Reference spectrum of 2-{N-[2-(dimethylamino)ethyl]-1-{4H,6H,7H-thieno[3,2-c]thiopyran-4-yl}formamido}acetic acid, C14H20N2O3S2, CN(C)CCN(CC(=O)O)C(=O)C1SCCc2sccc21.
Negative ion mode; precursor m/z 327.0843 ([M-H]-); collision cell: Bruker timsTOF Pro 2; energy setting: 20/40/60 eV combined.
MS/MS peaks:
145.098 100
283.094 46
327.084 32
152.984 15
249.106 13
180.978 9
149.006 4
120.004 3
121.011 2
Ion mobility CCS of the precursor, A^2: 179.5
